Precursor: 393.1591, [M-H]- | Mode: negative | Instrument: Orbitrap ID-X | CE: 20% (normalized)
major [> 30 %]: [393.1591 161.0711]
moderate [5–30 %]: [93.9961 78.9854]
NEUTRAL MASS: 394.1675
FORMULA: C18H26N4O4S
PRECURSOR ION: C18H25N4O4S-
FRAGMENTS: 93.9961 CH4NO2S-; 78.9854 CH3O2S-
SMILES: Cc1nn(CCNC(=O)C2CCN(S(C)(=O)=O)CC2)c(C)c1-c1ccco1
